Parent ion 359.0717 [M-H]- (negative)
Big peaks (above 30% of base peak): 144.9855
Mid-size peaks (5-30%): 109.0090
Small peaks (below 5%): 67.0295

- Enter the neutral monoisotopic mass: 360.0789
- Which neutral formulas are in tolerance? C17H14ClFN4O2 (+0.1 ppm), C14H18Cl2F4N2 (+1.8 ppm), C9H18ClFN6O4S (+1.9 ppm), C11H15F3N2O8 (+2.6 ppm); 65 CHNOPSFCl formulas within 5 ppm
- Deduce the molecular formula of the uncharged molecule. C17H14ClFN4O2
- What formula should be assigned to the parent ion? C17H13ClFN4O2-
- Functional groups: amide; benzene ring; pyridine; imidazole; aryl fluoride; aryl chloride
- Predicted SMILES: C(Oc1ccc(F)cc1Cl)C(=O)NCc1ccc(-n2ccnc2)nc1
- Which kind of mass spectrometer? Orbitrap ID-X
- Which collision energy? 60% (normalized)
